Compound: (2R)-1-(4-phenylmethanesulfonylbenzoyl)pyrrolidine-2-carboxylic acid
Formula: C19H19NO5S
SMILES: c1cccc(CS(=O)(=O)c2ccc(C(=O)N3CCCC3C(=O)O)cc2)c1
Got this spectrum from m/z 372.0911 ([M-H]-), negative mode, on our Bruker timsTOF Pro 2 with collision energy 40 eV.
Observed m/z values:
139.9942  100% = C6H4O2S-
231.0492  21% = C13H11O2S-
181.0207  20% = C8H7NO2S-
208.0438  18% = C10H10NO2S-
236.0394  14% = C11H10NO3S-
180.0126  9% = C8H6NO2S-
76.0322  5% = C6H4-
172.0770  5% = C11H10NO-
133.0537  4% = C8H7NO-
188.0717  4% = C11H10NO2-
CCS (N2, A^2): 180.1
